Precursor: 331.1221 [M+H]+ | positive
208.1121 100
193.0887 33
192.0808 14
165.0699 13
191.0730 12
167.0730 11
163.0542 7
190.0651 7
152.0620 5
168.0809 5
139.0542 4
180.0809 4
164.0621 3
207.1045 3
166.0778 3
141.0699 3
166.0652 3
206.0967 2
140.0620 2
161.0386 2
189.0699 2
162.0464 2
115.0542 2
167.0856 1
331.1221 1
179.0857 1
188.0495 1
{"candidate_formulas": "C16H18N4O2S (-0.7 ppm), C10H17F3N4O5 (-0.9 ppm), C8H20ClFN8OS (-1.5 ppm), C16H15F5N2 (-2.2 ppm), C15H22O6S (+3.4 ppm); 31 CHNOPSFCl formulas within 5 ppm", "formula": "C16H18N4O2S", "rdbe": "10", "smiles": "CC(C)(NS(C)(=O)=O)c1cn(-c2cccc3ccccc23)nn1", "instrument": "Orbitrap ID-X, MSn scans merged into one pseudo-MS2", "collision_energy": "merged NCE 15/20/40/60"}
